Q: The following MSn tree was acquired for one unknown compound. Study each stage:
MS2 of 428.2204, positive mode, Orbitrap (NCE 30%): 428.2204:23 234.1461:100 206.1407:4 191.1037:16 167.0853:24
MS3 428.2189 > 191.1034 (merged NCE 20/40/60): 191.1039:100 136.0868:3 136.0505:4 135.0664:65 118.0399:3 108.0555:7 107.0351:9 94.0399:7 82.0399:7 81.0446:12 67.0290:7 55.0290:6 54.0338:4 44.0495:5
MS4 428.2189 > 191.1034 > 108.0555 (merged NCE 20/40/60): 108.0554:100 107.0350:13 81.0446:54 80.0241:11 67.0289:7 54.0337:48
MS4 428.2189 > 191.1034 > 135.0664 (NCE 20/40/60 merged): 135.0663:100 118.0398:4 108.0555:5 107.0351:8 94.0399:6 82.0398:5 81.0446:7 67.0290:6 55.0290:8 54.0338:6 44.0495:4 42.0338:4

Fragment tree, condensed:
C24H26N7O+ -(C16H15NO)-> C8H11N6+ -(C2H4N2)-> C6H7N4+
{"adduct": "[M+H]+", "formula": "C24H25N7O", "smiles": "CCn1nnc2c(N3CCN(C(=O)Cc4ccc(-c5ccccc5)cc4)CC3)ncnc21"}
